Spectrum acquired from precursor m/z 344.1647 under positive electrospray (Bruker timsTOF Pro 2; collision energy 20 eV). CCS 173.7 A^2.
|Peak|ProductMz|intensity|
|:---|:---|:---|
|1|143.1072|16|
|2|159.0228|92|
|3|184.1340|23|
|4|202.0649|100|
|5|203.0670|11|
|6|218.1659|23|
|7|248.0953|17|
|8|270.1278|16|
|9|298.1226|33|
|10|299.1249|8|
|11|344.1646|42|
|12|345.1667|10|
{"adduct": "[M+H]+", "formula": "C15H25N3O4S", "fragments": "298.1226 C13H20N3O3S+; 248.0953 C10H18NO4S+; 184.1340 C10H18NO2+", "smiles": "CCOC(=O)C1CCC(C)N(S(=O)(=O)c2cnn(C)c2C)C1C", "name": "rac-ethyl (2R,3R,6S)-1-[(1,5-dimethyl-1H-pyrazol-4-yl)sulfonyl]-2,6-dimethylpiperidine-3-carboxylate"}
